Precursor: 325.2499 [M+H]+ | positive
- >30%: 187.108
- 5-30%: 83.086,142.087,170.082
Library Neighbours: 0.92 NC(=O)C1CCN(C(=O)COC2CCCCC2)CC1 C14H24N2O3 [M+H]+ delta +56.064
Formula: C18H32N2O3
Groups: amide; piperidine
Smiles: CC1CCC(C(C)C)C(OCC(=O)N2CCC(C(N)=O)CC2)C1
Instrument: Bruker timsTOF Pro 2
Collision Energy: 20 eV
